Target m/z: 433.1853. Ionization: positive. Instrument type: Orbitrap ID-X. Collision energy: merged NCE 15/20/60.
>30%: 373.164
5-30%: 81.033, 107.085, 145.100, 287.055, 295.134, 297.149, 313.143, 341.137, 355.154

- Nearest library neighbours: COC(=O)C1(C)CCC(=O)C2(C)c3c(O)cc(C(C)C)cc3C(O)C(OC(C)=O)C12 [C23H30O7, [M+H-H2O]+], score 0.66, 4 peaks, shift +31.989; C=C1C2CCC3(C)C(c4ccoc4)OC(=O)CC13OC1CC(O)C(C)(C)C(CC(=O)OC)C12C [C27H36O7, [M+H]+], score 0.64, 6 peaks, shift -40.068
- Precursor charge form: [M+H]+
- Which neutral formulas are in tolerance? C18H35Cl2FN2O2S (0.0 ppm), C11H29ClN10O4S (-0.5 ppm), C23H28O8 (-0.9 ppm); 85 CHNOPSFCl formulas within 5 ppm
- What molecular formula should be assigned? C23H28O8
- Which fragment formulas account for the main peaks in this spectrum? 373.164 C21H25O6+; 355.154 C21H23O5+; 313.143 C19H21O4+; 107.085 C8H11+; 81.033 C5H5O+
- What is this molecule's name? Salvinorin A
- Report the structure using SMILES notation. COC(=O)C1CC(OC(C)=O)C(=O)C2C1(C)CCC1C(=O)OC(c3ccoc3)CC12C
- Family-level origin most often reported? Lamiaceae
